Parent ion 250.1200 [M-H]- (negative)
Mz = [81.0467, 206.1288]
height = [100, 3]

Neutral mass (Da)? 251.1270. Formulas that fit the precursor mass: C12H17N3O3 (+1.1 ppm), C10H19F2N3S (+2.0 ppm), C7H18ClN7O (+4.5 ppm); 9 CHNOPSFCl formulas within 10 ppm. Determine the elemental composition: C12H17N3O3. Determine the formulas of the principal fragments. 206.1288 C11H16N3O-, 81.0467 C4H5N2-. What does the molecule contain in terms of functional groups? carboxylic acid; amide; piperidine; imidazole. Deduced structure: n1(C)cncc1C(=O)N1CCCC(C)(C(=O)O)C1. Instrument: Bruker timsTOF Pro 2. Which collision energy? 40 eV. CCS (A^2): 156.5.
